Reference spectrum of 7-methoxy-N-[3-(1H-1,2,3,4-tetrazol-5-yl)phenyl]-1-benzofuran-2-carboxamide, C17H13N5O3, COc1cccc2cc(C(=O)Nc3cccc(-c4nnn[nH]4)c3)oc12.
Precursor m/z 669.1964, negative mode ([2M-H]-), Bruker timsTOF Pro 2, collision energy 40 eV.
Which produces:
334.0962 100
306.0889 32
278.0833 45
133.0308 39
